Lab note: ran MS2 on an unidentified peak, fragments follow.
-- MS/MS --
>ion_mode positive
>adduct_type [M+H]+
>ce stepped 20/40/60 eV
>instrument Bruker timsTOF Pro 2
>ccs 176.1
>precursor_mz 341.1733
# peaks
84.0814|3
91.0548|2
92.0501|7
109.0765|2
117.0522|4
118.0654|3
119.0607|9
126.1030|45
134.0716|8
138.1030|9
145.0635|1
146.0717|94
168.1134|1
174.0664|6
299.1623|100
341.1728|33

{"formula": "C17H20N6O2", "smiles": "CC(=O)N1CCCC(c2noc(Cn3ncc4cc(C)cnc43)n2)C1"}
